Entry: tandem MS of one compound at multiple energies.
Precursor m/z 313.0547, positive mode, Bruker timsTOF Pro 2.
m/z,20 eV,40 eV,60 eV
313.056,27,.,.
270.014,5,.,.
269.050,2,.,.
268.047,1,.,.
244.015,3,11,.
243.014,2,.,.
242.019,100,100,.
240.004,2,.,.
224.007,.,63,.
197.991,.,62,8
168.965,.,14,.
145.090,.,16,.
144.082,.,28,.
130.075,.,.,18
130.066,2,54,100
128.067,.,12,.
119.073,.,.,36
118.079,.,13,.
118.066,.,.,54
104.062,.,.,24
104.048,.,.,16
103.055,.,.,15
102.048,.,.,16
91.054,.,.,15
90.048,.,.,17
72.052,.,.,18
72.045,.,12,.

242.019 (C10H13BrNO+) rules the low-energy spectrum, and 130.066 (C9H8N+) rules the high-energy one.
Adduct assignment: [M+H]+. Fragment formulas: 242.019 C10H13BrNO+, 224.007 C10H11BrN+, 197.991 C8H9BrN+, 168.965 C7H6Br+, 145.090 C10H11N+, 144.082 C10H10N+, 130.075 C5H10N2O2+, 130.066 C9H8N+. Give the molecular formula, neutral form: C13H17BrN2O2. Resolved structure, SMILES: C1C(c2ccccc2Br)OCCN1C(=O)C(C)N.
